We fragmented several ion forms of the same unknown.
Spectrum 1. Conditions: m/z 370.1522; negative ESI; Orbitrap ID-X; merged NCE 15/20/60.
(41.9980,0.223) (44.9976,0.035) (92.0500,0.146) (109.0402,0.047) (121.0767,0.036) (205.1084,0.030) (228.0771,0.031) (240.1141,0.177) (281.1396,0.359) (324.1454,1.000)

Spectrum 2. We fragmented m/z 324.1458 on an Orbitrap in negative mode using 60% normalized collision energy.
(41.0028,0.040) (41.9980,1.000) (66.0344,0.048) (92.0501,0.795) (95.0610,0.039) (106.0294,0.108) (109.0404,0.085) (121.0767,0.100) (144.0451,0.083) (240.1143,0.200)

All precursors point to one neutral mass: 325.1540 from 370.1522 as [M+HCOO]-; 325.1531 from 324.1458 as [M-H]-.
formula: C17H19N5O2
fragments: from the [M+HCOO]- precursor, 324.1454 C17H18N5O2-, 281.1396 C16H17N4O-, 109.0402 C5H5N2O-, 92.0500 C6H6N-, 41.9980 CNO-
smiles: CC1=C(C(=O)Nc2ccccc2)C(c2cn(C)nc2C)NC(=O)N1
